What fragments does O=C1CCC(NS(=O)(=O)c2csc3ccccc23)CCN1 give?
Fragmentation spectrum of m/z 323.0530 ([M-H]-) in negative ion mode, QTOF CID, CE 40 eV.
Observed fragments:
mz,intensity,formula
77.9661,5,NO2S-
96.0461,21,C5H6NO-
125.0714,24,C6H9N2O-
133.0112,53,C8H5S-
135.0273,14,C8H7S-
147.0143,10,
148.0224,7,
150.0382,5,
189.0342,6,C6H9N2O3S-
196.9737,8,C8H5O2S2-
211.9854,100,C8H6NO2S2-
CCS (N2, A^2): 171.4
